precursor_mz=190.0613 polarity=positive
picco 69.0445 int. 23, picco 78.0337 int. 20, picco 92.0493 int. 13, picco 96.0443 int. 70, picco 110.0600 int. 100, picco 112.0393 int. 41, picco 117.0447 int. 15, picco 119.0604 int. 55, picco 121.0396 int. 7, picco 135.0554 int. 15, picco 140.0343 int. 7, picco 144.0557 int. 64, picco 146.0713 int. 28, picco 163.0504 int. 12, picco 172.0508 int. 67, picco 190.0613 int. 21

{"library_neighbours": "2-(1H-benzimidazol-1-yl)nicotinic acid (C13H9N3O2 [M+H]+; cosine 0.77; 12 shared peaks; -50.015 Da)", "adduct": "[M+H]+", "neutral_mass": "189.0538", "formula": "C9H7N3O2", "fragments": "172.0508 C9H6N3O+, 146.0713 C8H8N3+, 144.0557 C8H6N3+, 96.0443 C5H6NO+, 69.0445 C3H5N2+", "instrument": "Orbitrap ID-X", "collision_energy": "NCE 45%"}
